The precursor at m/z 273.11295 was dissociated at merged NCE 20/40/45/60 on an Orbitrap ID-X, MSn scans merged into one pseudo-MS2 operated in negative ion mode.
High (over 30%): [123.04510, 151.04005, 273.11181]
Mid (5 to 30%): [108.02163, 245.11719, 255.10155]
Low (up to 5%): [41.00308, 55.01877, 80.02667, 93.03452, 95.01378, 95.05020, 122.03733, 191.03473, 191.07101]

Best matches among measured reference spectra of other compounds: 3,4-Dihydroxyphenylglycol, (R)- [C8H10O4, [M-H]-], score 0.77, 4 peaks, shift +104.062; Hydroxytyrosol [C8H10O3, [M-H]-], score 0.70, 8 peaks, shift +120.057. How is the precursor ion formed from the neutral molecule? [M-H]-. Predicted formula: C16H18O4. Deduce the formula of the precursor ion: C16H17O4-. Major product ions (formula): 255.10155 C16H15O3-, 245.11719 C15H17O3-, 191.07101 C11H11O3-, 151.04005 C8H7O3-, 123.04510 C7H7O2-, 108.02163 C6H4O2-. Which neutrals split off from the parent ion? H2O (water) to 255.10155; CO (carbon monoxide) to 245.11719. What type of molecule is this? Carbonyl compounds. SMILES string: CC1=C(O)C(=O)C23CC(=O)CCC2C=CC(C)C3C1=O.
